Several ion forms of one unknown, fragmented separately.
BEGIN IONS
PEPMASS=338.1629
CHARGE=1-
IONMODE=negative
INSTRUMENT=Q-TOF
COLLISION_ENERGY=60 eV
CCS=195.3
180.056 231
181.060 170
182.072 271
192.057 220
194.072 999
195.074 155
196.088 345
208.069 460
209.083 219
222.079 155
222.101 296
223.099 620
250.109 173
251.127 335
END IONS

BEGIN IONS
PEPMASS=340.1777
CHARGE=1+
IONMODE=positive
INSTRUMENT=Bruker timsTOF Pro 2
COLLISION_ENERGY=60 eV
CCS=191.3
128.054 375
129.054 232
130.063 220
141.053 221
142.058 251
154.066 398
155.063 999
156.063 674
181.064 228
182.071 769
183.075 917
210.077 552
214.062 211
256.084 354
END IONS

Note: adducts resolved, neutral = 339.1702 from 338.1629 as [M-H]-, 339.1704 from 340.1777 as [M+H]+.
Q: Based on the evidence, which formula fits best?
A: C18H21N5O2
Q: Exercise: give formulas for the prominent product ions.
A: from the [M+H]+ precursor, 256.084 C12H10N5O2+; 214.062 C11H8N3O2+; 210.077 C11H8N5+; 182.071 C11H8N3+
Q: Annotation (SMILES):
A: CCCn1nccc1C=Cc1cc(C(=O)O)c2cnn(C(C)C)c2n1
